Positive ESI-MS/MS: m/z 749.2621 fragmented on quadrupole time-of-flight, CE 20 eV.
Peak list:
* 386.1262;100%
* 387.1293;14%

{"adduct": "[2M+Na]+", "formula": "C16H21N5O3S"}
